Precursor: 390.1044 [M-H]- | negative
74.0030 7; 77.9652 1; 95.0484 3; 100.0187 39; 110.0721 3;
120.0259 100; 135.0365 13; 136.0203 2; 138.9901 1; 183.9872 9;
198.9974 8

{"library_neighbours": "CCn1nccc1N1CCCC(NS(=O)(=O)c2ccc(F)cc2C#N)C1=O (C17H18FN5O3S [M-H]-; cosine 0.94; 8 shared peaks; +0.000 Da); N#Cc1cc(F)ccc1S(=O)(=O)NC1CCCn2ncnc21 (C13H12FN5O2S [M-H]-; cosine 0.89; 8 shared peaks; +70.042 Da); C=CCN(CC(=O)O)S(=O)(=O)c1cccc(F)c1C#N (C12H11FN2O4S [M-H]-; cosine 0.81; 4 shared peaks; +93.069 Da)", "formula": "C17H18FN5O3S", "fragments": "183.9872 C7H3FNO2S-, 120.0259 C7H3FN-, 110.0721 C5H8N3-, 100.0187 C7H2N-", "smiles": "Cc1cc(N2CCCC(NS(=O)(=O)c3ccc(F)cc3C#N)C2=O)n(C)n1", "instrument": "Bruker timsTOF Pro 2", "collision_energy": "60 eV", "ccs": "188.9"}
